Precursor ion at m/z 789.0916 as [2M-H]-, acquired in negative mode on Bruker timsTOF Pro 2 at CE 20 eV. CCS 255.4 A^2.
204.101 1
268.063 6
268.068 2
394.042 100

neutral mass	395.0497
formula	C17H17NO6S2
fragments	394.042 C17H16NO6S2-
groups	carboxylic acid, ester, aniline nitrogen, sulfonamide, benzene ring, thiophene
smiles	CCOC(=O)c1ccc2c(c1)CCCN2S(=O)(=O)c1cc(C(=O)O)cs1
